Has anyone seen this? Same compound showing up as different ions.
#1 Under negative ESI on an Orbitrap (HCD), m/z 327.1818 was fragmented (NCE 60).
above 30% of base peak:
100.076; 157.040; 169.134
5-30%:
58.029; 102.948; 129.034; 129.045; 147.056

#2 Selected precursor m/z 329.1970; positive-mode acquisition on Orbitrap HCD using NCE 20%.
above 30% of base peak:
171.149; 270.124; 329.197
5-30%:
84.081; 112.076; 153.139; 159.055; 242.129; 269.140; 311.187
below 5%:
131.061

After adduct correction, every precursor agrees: 328.1891 from 327.1818 as [M-H]-, 328.1897 from 329.1970 as [M+H]+.
formula: C18H24N4O2
fragments: from the [M+H]+ precursor, 311.187 C18H23N4O+; 270.124 C15H16N3O2+; 171.149 C9H19N2O+; 159.055 C9H7N2O+; 112.076 C6H10NO+
name: 1-[2-(1H-indazol-6-yl)acetyl]-N-propylpiperidine-3-carboxamide
smiles: C1(C(=O)NCCC)CCCN(C(=O)Cc2ccc3cn[nH]c3c2)C1
